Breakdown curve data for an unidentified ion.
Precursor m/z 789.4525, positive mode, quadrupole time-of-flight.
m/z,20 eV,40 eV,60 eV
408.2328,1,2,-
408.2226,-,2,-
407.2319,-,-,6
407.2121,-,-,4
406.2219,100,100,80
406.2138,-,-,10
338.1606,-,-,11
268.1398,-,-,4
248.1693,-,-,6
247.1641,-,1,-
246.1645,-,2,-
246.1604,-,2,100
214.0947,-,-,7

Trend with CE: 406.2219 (C21H29N5NaO2+) dominant early, 246.1604 (C14H20N3O+) dominant late.
Adduct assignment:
[2M+Na]+
Composition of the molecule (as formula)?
C21H29N5O2
Assigned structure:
C1CCC(c2noc(CN3CC4CCCC4(c4nc(CC5CC5)no4)C3)n2)C1
